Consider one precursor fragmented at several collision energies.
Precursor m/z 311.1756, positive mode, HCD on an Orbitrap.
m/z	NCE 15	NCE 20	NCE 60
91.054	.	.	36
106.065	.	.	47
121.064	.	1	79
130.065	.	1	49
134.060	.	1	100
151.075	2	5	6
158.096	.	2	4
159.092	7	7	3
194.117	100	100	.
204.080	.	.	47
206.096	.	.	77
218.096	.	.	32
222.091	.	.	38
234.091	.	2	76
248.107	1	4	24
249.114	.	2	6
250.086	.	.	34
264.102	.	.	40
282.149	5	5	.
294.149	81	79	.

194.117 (C11H16NO2+) dominates at low energy and 134.060 (C8H8NO+) at high energy.
Q: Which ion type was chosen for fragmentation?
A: [M+H]+
Q: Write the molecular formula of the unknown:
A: C19H22N2O2
Q: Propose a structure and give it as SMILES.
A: CCOc1ccc(C(CN)c2c[nH]c3ccccc23)cc1OC
